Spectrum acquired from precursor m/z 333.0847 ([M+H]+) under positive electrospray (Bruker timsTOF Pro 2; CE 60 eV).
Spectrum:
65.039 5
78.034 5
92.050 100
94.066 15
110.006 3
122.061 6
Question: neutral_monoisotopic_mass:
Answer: 332.0766
Question: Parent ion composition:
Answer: C15H17N4OS2+
Question: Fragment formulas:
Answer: 122.061 C7H8NO+; 110.006 C5H4NS+; 94.066 C6H8N+; 92.050 C6H6N+; 78.034 C5H4N+
Question: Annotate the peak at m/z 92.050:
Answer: C6H6N+
Question: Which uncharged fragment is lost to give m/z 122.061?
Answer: C8H9N3S2
Question: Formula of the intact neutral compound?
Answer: C15H16N4OS2
Question: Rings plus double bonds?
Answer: 10
Question: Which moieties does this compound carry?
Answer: methoxy, thioether, pyridine, thiophene
Question: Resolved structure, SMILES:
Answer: COc1ncccc1CSc1nnc(-c2cccs2)n1CC
